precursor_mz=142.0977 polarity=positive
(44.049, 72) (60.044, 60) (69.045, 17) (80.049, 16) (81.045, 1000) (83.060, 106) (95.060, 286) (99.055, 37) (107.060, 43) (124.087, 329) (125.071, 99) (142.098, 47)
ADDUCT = [M+H]+
NEUTRAL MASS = 141.0902
FORMULA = C6H11N3O
FRAGMENTS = 125.071 C6H9N2O+; 124.087 C6H10N3+; 107.060 C6H7N2+; 95.060 C5H7N2+; 83.060 C4H7N2+; 81.045 C4H5N2+; 60.044 C2H6NO+; 44.049 C2H6N+
CLASS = Amines
SMILES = NC(CO)Cc1cnc[nH]1
NAME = L-histidinol
REPORTED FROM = Escherichia coli, Phaseolus vulgaris
INSTRUMENT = Orbitrap ID-X
COLLISION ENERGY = NCE 30
